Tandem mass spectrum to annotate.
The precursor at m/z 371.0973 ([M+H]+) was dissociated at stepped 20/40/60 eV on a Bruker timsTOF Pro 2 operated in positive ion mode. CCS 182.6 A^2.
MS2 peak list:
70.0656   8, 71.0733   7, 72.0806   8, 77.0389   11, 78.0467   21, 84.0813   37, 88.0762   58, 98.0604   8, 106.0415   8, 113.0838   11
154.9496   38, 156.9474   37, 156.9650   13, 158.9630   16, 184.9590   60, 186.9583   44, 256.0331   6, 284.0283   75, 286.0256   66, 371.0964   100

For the [M+H]+ case the neutral comes to 371.0973 - 1.0073 = 370.0900 Da.
Elemental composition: C16H23BrN2O3, +2.2 ppm, RDBE 6.
Fragment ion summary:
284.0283 C12H15BrNO2+, loss of morpholine (C4H9NO)
184.9590 C7H6BrO+, loss of C9H18N2O2
156.9650 C6H6Br+, loss of C10H18N2O3
154.9496 C6H4Br+, loss of C10H20N2O3
88.0762 C4H10NO+, loss of C12H14BrNO2
84.0813 C5H10N+, loss of C11H14BrNO3
78.0467 C6H6+, loss of C10H18BrN2O3
Portions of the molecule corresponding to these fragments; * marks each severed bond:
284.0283 *C(C)(C)CNC(=O)COc1ccc(Br)cc1
184.9590 *COc1ccc(Br)cc1
156.9650 *c1ccc(Br)cc1
154.9496 *c1ccc(Br)cc1
All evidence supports C16H23BrN2O3 with the connectivity CC(C)(CNC(=O)COc1ccc(Br)cc1)N1CCOCC1.
